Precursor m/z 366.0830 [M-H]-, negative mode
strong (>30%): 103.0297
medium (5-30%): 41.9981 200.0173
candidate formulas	C18H14FN5OS (-0.1 ppm), C15H15F2N5O2S (-3.2 ppm), C13H23ClN3O3PS (+4.5 ppm), C23H11F2N3 (-5.0 ppm); 57 CHNOPSFCl formulas within 5 ppm
formula	C18H14FN5OS
precursor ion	C18H13FN5OS-
class	Benzene and substituted derivatives / Anilides
name	Atabecestat
smiles	CC1(c2cc(NC(=O)c3ccc(C#N)cn3)ccc2F)C=CSC(N)=N1
instrument	Orbitrap ID-X
collision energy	60% (normalized)
